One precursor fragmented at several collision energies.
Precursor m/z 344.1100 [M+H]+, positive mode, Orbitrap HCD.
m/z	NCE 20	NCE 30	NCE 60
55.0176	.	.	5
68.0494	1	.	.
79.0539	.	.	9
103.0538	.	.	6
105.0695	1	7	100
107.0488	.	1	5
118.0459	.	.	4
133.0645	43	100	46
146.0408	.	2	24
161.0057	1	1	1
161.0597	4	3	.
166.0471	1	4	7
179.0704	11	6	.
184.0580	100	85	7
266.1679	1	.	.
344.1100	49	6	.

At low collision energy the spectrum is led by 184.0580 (C6H9F3NO2+); at high energy, 105.0695 (C8H9+) takes over.
1. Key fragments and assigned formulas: 184.0580 C6H9F3NO2+, 146.0408 C6H6F2NO+, 133.0645 C9H9O+, 105.0695 C8H9+
2. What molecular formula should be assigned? C16H16F3NO4
3. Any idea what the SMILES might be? O=C(C1COc2ccccc2C1)N1CCC(C(=O)O)(C(F)(F)F)C1
